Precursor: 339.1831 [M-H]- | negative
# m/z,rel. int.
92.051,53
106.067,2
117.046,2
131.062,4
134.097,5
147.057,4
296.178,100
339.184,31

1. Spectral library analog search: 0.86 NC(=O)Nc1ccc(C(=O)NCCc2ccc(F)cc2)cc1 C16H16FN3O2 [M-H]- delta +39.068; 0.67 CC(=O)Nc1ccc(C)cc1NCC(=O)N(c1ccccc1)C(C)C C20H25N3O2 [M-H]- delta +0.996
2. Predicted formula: C19H24N4O2
3. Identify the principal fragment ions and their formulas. 296.178 C18H22N3O-, 147.057 C8H7N2O-, 134.097 C9H12N-, 131.062 C8H7N2-, 92.051 C6H6N-
4. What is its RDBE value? 10
5. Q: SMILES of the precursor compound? CCN(CCNC(=O)c1ccc(NC(N)=O)cc1)c1cccc(C)c1
6. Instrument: Bruker timsTOF Pro 2
7. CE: stepped 20/40/60 eV
8. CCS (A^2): 196.8
